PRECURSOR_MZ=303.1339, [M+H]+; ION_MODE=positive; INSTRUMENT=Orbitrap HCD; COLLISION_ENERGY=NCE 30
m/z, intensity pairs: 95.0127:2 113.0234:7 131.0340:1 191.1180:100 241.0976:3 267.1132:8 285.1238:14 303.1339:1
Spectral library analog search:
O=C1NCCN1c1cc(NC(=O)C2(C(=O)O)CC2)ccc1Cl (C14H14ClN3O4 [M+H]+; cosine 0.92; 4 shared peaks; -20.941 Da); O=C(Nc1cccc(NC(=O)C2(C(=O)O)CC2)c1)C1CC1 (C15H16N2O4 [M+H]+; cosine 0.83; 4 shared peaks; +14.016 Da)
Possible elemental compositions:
C16H18N2O4 (-0.1 ppm), C16H24ClFS (-1.7 ppm), C13H22ClF3O2 (+1.9 ppm); 20 CHNOPSFCl formulas within 5 ppm
Empirical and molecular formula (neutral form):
C16H18N2O4
Precursor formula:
C16H19N2O4+
Precursor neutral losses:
H2O (water) to 285.1238; H4O2 (two waters) to 267.1132
Compound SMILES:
O=C1CCCCN1c1cccc(NC(=O)C2(C(=O)O)CC2)c1
